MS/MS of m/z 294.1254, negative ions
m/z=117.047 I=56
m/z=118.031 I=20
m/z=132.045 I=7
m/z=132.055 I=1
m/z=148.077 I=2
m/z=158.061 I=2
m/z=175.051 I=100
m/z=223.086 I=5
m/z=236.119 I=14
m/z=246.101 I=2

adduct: [M-H]-
formula: C17H17N3O2
smiles: c1cccc(CNc2ccc(C#N)cc2)c1OCC(=O)NC
instrument: Bruker timsTOF Pro 2
collision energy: 20 eV
ccs: 170.3
